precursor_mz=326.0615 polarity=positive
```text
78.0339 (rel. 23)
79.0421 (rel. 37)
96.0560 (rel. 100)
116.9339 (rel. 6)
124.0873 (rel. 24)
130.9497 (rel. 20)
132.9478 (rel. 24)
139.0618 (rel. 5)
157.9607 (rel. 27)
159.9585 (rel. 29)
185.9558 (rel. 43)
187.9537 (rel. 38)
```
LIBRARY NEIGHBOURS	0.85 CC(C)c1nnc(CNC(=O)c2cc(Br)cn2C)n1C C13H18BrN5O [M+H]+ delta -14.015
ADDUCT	[M+H]+
FORMULA	C12H16BrN5O
NAME	4-bromo-N-[2-(4-ethyl-4H-1,2,4-triazol-3-yl)ethyl]-1-methyl-1H-pyrrole-2-carboxamide
SMILES	CCn1cnnc1CCNC(=O)c1cc(Br)cn1C
INSTRUMENT	Bruker timsTOF Pro 2
COLLISION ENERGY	60 eV
CCS	169.6
